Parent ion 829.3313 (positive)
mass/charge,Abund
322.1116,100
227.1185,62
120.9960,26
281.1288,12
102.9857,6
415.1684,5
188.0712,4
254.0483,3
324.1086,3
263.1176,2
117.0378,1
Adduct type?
[2M+H]+
From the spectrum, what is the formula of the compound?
C22H26N2O4S
Write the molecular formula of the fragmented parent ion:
C44H53N4O8S2+
Index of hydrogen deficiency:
11
Detected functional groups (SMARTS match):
amide; sulfone; benzene ring
Resolved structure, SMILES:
N(C(=O)CCS(=O)(=O)C1CCCC1)c1cc(C(=O)Nc2ccccc2)ccc1C
Compound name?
3-[3-(cyclopentanesulfonyl)propanamido]-4-methyl-N-phenylbenzamide
Instrument:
Bruker timsTOF Pro 2
Collision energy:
60 eV
CCS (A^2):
275.9
